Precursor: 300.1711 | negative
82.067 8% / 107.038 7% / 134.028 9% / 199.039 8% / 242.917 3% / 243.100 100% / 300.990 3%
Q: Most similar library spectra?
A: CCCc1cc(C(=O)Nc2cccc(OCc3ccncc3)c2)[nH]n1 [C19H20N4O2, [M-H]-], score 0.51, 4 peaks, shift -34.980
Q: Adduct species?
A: [M-H]-
Q: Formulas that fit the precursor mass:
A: C12H24ClN7 (+0.7 ppm), C17H23N3O2 (-2.2 ppm), C15H28NO3P (-7.6 ppm); 16 CHNOPSFCl formulas within 10 ppm
Q: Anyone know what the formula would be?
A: C17H23N3O2
Q: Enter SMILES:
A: CCC(C)Oc1ccc(NC(=O)c2ccn(C(C)C)n2)cc1
Q: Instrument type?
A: Bruker timsTOF Pro 2
Q: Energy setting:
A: stepped 20/40/60 eV
Q: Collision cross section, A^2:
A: 193.7
